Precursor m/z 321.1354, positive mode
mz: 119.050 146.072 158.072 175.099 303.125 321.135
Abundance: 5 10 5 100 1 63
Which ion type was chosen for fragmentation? [M+H]+
Possible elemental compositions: C18H16N4O2 (+2.5 ppm), C16H21N2O3P (-2.7 ppm), C14H24O6S (-3.9 ppm), C12H24ClF3N2S (-6.1 ppm); 50 CHNOPSFCl formulas within 10 ppm
Elemental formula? C18H16N4O2
Formula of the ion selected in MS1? C18H17N4O2+
Which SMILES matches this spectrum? O=C(NCc1nncn1-c1ccccc1)C1COc2ccccc21
MS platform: Bruker timsTOF Pro 2
Which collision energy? 20 eV
CCS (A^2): 172.9
